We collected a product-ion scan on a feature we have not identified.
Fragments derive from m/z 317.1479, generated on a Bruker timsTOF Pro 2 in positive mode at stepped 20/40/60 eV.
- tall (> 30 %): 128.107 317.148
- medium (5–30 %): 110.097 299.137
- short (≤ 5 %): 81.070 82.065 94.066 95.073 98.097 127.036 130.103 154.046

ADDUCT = [M+H]+
NEUTRAL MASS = 316.1399
PRECURSOR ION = C15H20F3N2O2+
FRAGMENTS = 299.137 C15H18F3N2O+, 128.107 C7H14NO+, 110.097 C7H12N+, 98.097 C6H12N+, 82.065 C5H8N+
NEUTRAL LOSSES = H2O (water) to 299.137
FORMULA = C15H19F3N2O2
RDBE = 6
GROUPS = amide, alcohol, tertiary amine, benzene ring, pyrrolidine, trifluoromethyl
SMILES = CC1(C)CN(CC(=O)Nc2ccccc2C(F)(F)F)CC1O
